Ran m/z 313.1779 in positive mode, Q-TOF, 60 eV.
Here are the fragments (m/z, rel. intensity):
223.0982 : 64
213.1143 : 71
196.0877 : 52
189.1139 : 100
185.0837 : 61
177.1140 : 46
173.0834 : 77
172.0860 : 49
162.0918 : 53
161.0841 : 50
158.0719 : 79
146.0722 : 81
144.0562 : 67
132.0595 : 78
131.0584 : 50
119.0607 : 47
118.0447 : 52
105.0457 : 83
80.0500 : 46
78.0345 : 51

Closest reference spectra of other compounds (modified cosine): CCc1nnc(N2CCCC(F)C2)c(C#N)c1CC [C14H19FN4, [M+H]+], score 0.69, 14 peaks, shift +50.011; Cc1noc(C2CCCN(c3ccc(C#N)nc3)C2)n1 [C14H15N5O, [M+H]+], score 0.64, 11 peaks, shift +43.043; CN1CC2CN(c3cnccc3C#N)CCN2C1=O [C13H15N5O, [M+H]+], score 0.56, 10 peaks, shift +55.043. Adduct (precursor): [M+H]+. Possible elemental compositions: C13H21FN6O2 (-1.2 ppm), C16H20N6O (+2.4 ppm), C15H25ClN4O (-3.4 ppm), C20H24O3 (-6.2 ppm); 31 CHNOPSFCl formulas within 10 ppm. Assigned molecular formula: C16H20N6O. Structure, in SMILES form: CCc1nnc(N2CCC(c3nc(C)no3)C2)c(C#N)c1CC.
